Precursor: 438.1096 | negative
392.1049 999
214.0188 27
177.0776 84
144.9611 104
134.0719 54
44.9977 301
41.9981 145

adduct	[M+HCOO]-
neutral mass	393.1123
formula	C18H21Cl2N5O
name	2-(3,4-dichlorophenyl)-N-{2-methyl-5H,6H,7H,8H-[1,2,4]triazolo[1,5-a]pyridin-6-yl}pyrrolidine-1-carboxamide
smiles	N(C(=O)N1CCCC1c1ccc(Cl)c(Cl)c1)C1CCc2nc(C)nn2C1
instrument	Orbitrap ID-X, MSn scans merged into one pseudo-MS2
collision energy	NCE 15/20/40/60 merged
